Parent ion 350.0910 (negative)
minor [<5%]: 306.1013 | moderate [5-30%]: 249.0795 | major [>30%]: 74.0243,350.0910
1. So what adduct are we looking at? [M-H]-
2. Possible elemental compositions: C15H18N3O5P (-0.4 ppm), C16H18ClN3O4 (-0.9 ppm), C9H17F4N5O3S (-1.6 ppm); 47 CHNOPSFCl formulas within 5 ppm
3. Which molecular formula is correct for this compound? C16H18ClN3O4
4. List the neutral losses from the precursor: CO2 (carbon dioxide) to 306.1013
5. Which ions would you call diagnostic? 74.0243 = glycinate
6. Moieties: carboxylic acid; amide; tertiary amine; benzene ring; piperidine; aryl chloride
7. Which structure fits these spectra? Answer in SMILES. O=C(O)CNC(=O)CN1CCC(c2nc3cc(Cl)ccc3o2)CC1
8. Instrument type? Orbitrap ID-X
9. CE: NCE 20
